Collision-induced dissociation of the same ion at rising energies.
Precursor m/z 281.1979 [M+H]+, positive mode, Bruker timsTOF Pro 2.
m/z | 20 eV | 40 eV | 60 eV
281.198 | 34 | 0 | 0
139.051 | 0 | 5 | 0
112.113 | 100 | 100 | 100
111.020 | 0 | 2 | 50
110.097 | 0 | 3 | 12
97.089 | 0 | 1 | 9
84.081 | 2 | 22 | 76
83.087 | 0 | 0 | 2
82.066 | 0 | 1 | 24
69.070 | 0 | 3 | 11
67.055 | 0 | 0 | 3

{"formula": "C14H24N4O2", "name": "5-ethoxy-N-(1-ethylpiperidin-4-yl)-N-methyl-1H-pyrazole-3-carboxamide", "smiles": "CCOc1cc(C(=O)N(C)C2CCN(CC)CC2)n[nH]1"}
